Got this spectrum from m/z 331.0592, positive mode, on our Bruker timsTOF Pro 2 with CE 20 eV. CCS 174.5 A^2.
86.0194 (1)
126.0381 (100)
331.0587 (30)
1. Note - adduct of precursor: [M+H]+
2. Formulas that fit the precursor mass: C13H15FN2O3S2 (+3.4 ppm), C13H16ClN2O4P (-5.1 ppm), C8H13F2N4O6P (-6.5 ppm); 105 CHNOPSFCl formulas within 10 ppm
3. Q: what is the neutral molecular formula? C13H15FN2O3S2
4. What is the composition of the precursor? C13H16FN2O3S2+
5. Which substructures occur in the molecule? methoxy, sulfonamide, benzene ring, thiazole, aryl fluoride
6. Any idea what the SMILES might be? COc1cc(S(=O)(=O)NCc2nc(C)c(C)s2)ccc1F
7. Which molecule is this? N-[(4,5-dimethyl-1,3-thiazol-2-yl)methyl]-4-fluoro-3-methoxybenzene-1-sulfonamide
